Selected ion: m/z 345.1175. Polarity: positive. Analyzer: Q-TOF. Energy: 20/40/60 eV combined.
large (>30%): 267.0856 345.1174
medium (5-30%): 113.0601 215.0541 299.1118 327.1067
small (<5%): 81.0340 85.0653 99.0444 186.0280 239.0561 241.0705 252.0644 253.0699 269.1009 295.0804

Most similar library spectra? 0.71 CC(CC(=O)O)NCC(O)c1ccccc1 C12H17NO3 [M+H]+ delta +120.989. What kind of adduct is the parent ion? [M+H]+. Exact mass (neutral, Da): 344.1096. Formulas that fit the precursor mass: C14H15F3N4O3 (+1.7 ppm), C19H21ClN2S (-3.4 ppm), C13H25FO5S2 (-7.3 ppm); 82 CHNOPSFCl formulas within 10 ppm. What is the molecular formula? C14H15F3N4O3. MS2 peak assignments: 327.1067 C14H14F3N4O2+, 267.0856 C12H10F3N4+, 215.0541 C8H6F3N4+. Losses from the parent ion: H2O (water) to 327.1067. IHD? 8. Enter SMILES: FC(F)(F)c1cc2c(N3CCC(COC)(C(=O)O)C3)nccn2n1. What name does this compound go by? 3-(methoxymethyl)-1-[2-(trifluoromethyl)pyrazolo[1,5-a]pyrazin-4-yl]pyrrolidine-3-carboxylic acid.
